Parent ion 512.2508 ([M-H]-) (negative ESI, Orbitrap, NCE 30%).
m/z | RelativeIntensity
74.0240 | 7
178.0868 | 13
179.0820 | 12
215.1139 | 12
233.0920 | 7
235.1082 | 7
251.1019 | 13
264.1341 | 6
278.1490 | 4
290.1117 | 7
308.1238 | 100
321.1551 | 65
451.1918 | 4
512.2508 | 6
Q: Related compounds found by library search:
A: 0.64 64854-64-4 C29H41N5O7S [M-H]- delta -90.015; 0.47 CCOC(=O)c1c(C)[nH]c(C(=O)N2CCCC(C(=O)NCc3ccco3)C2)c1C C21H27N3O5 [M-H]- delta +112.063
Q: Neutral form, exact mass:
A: 513.2587
Q: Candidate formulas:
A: C26H35N5O6 (-1.3 ppm), C16H39ClF3N9O2S (-1.4 ppm), C24H35ClF3N7 (-2.7 ppm), C24H42F3NO3S2 (+4.4 ppm); 98 CHNOPSFCl formulas within 5 ppm
Q: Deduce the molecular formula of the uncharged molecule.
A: C26H35N5O6
Q: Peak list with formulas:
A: 321.1551 C15H21N4O4-; 235.1082 C12H15N2O3-; 215.1139 C8H15N4O3-; 179.0820 C9H11N2O2-; 178.0868 C10H12NO2-
Q: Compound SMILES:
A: C(c1ccc(O)cc1)C(N)C(=O)NC(C)C(=O)NCC(=O)N(C)C(Cc1ccccc1)C(=O)NCCO
Q: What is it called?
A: DAMGO
